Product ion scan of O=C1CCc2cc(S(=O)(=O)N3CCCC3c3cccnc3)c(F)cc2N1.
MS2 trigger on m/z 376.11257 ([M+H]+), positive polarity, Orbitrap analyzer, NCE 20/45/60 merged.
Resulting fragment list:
peak(120.06797, 999) | peak(376.11222, 838) | peak(119.06016, 671) | peak(105.04447, 496) | peak(147.09150, 364) | peak(148.09928, 209) | peak(93.05706, 209) | peak(70.06489, 152) | peak(180.04554, 151) | peak(228.01257, 126) | peak(106.06489, 95) | peak(164.05052, 95)
